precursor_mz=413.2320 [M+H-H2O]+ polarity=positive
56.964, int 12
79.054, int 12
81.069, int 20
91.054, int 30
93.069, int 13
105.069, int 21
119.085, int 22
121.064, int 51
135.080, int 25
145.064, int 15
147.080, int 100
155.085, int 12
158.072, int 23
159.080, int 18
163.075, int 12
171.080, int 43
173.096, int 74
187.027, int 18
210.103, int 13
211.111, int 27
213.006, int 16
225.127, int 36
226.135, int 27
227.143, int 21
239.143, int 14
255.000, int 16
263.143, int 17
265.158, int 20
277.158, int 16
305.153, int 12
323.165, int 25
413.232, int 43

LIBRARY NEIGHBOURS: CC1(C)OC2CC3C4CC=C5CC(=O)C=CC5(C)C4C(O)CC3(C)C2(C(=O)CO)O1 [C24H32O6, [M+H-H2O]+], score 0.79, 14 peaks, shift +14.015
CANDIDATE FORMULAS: C13H35ClN10O2S (-0.2 ppm), C25H34O6 (-0.6 ppm), C18H39FN2O4S2 (+4.1 ppm); 50 CHNOPSFCl formulas within 5 ppm
FORMULA: C25H34O6
CLASS: Steroids and steroid derivatives / Hydroxysteroids
SMILES: CCCC1OC2CC3C4CCC5=CC(=O)C=CC5(C)C4C(O)CC3(C)C2(C(=O)CO)O1
NAME: budesonide
INSTRUMENT: Orbitrap ID-X
COLLISION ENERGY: NCE 20/30/60 merged
